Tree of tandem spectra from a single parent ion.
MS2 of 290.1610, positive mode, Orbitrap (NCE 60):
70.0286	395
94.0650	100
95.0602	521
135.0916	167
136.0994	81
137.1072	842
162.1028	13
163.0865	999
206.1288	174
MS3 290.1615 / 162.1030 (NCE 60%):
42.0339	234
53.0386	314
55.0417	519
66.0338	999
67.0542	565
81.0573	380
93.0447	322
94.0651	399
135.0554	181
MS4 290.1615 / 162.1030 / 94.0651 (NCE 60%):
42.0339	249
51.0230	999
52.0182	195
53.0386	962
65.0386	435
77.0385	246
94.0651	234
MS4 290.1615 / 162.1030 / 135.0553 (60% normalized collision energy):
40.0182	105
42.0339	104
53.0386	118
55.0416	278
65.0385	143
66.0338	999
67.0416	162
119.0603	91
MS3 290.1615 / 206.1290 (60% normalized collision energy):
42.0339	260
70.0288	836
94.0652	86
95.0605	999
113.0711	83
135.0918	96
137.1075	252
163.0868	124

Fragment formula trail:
C14H20N5O2+, minus C5H8N2O2 gives C9H12N3+
C14H20N5O2+, minus C3H4N2O gives C11H16N3O+
Ion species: [M+H]+
Neutral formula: C14H19N5O2
Output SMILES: Cc1noc(C(C)NC(=O)c2c3c(nn2C)CCCC3)n1
